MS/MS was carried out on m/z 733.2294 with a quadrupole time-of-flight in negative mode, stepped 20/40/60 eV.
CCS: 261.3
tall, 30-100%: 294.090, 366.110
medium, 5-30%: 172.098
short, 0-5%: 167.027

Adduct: [2M-H]-
Neutral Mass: 367.1187
Formula: C18H22ClNO5
Fragments: 366.110 C18H21ClNO5-; 294.090 C15H17ClNO3-; 172.098 C8H14NO3-
Smiles: O=C(O)CCN(C(=O)C1COc2ccc(Cl)cc2C1)C1CCOCC1
